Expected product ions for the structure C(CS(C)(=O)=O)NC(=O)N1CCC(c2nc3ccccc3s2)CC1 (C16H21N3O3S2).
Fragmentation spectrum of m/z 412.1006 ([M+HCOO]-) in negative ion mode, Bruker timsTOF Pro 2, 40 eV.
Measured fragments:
strong (>30%): 93.002
medium (5-30%): 77.978 78.986 217.080
weak (<5%): 272.086
